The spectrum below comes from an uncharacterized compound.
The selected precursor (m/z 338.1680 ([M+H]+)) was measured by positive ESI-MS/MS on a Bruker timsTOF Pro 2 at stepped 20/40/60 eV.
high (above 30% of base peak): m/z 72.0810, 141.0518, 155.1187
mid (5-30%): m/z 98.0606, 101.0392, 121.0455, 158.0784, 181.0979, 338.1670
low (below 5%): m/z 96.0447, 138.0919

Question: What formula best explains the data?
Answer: C17H21F2N3O2
Question: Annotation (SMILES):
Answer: O=C(NCCc1cc(F)ccc1F)NCC1CC(=O)N(C2CC2)C1
Question: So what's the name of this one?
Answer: 3-[(1-cyclopropyl-5-oxopyrrolidin-3-yl)methyl]-1-[2-(2,5-difluorophenyl)ethyl]urea
